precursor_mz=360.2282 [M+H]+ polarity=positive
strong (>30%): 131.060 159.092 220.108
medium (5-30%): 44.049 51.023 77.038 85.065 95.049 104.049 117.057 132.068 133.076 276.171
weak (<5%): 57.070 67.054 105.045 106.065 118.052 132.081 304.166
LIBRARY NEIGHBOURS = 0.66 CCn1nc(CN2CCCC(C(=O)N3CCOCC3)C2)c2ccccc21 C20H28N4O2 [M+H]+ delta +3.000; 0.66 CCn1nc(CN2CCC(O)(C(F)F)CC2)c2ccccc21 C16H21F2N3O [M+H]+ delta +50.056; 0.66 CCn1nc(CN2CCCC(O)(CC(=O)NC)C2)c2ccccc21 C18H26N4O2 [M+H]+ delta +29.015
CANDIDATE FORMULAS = C20H29N3O3 (+0.1 ppm), C18H31F2N3S (+0.7 ppm), C17H30FN3O4 (-3.1 ppm), C20H32ClF2N (+5.0 ppm); 16 CHNOPSFCl formulas within 5 ppm
FORMULA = C20H29N3O3
SMILES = CC(Cc1cccc2c1cnn2C1CCCCO1)NC(=O)OC(C)(C)C
INSTRUMENT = Orbitrap ID-X, MSn scans merged into one pseudo-MS2
COLLISION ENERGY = stepped or merged NCE 15/20/40/60
